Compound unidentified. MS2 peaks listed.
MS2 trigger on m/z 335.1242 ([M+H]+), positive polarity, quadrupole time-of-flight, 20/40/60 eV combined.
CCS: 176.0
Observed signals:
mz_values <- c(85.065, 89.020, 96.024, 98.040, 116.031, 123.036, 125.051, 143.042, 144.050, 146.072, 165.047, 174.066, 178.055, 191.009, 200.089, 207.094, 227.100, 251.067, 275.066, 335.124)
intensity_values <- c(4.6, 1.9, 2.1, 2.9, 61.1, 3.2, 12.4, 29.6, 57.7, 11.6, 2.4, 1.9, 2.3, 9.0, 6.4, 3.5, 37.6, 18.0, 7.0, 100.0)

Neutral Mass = 334.1163
Precursor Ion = C14H21F2N2O3S+
Formula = C14H20F2N2O3S
Groups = amide; aniline nitrogen; sulfonamide; benzene ring; aryl fluoride
Smiles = CCCCC(=O)Nc1cc(NS(=O)(=O)CCC)c(F)cc1F
